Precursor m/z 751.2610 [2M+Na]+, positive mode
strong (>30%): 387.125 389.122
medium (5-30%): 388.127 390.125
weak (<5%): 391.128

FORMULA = C19H22ClFN2O2
PRECURSOR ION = C38H44Cl2F2N4NaO4+
INSTRUMENT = Bruker timsTOF Pro 2
COLLISION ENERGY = stepped 20/40/60 eV
CCS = 273.1
